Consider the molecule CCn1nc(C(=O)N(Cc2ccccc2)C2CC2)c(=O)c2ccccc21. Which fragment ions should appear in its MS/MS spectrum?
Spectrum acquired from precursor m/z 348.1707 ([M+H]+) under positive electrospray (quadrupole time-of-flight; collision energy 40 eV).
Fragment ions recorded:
265.134 20
237.102 57
201.066 255
200.082 37
187.087 28
173.072 801
172.051 21
159.056 25
145.040 703
117.045 33
91.054 999
90.034 21
